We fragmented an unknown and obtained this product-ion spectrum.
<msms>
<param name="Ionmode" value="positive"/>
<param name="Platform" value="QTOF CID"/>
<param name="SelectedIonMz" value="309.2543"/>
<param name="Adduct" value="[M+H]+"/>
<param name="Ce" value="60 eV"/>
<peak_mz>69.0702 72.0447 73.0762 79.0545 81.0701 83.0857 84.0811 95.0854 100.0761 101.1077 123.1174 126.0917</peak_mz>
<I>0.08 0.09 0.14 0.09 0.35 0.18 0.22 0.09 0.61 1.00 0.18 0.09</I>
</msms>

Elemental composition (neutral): C18H32N2O2. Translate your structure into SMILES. CC(=O)N1CCCN(C(=O)CC2CC(C)CC(C)(C)C2)CC1.
